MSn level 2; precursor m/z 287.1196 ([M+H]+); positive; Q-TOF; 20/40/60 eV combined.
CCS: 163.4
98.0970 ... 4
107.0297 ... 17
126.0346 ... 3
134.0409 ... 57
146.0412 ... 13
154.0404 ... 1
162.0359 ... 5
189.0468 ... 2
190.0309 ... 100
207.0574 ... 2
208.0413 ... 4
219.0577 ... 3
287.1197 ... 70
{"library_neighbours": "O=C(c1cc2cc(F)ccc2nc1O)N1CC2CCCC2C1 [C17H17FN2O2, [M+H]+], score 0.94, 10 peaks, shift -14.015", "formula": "C16H15FN2O2", "fragments": "190.0309 C10H5FNO2+, 162.0359 C9H5FNO+, 146.0412 C9H5FN+, 134.0409 C8H5FN+, 98.0970 C6H12N+", "groups": "amide, benzene ring, pyridine, pyrrolidine, aryl fluoride", "smiles": "O=C(c1cc2cc(F)ccc2nc1O)N1CC2CCC2C1"}
